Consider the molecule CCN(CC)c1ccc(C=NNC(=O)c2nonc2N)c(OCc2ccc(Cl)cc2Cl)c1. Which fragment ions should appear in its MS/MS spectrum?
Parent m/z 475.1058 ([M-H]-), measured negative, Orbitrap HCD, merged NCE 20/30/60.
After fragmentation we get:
41.9980, 6 "CNO-"; 57.0088, 21; 83.0118, 32; 84.0196, 100; 127.0254, 6; 189.1022, 8; 257.1034, 6; 274.1061, 7; 316.1285, 16 "C14H16N6O3-"; 475.1055, 13 "C21H21Cl2N6O3-"
